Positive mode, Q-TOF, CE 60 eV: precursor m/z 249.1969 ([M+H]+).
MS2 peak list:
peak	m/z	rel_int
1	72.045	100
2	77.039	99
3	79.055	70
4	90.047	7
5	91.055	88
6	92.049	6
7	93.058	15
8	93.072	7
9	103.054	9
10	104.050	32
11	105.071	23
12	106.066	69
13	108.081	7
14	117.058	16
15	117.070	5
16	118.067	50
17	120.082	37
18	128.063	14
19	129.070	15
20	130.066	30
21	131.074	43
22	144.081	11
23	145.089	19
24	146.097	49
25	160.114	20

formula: C15H24N2O
precursor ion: C15H25N2O+
smiles: Cc1c(NCC(C)(C)C)cccc1C(=O)N(C)C
